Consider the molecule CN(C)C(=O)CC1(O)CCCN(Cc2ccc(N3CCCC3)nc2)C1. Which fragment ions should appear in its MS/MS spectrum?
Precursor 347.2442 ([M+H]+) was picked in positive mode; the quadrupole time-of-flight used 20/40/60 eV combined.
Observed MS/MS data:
106.0652:6[C7H8N+] 118.0651:2[C8H8N+] 133.0765:9[C8H9N2+] 134.0969:2[C9H12N+] 161.1080:100[C10H13N2+]
